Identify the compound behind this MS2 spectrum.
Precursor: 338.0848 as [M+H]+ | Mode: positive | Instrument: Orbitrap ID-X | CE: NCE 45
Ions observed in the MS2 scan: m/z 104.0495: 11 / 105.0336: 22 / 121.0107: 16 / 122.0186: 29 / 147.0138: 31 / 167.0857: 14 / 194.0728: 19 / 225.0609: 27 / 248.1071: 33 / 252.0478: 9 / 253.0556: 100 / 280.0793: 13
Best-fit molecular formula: C19H15NO3S. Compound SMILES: O=C1OCCC1Sc1nc(-c2ccccc2)c(-c2ccccc2)o1.
